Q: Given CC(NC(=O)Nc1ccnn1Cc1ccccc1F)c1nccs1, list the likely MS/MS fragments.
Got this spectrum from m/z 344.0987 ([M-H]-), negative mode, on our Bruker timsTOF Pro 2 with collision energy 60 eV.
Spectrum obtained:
81.034 2
116.050 47
117.045 2
140.051 100 C10H6N-
141.047 23
142.066 84 C10H8N-
168.057 53 C10H6N3-
170.072 32 C10H8N3-
CCS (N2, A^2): 180.6
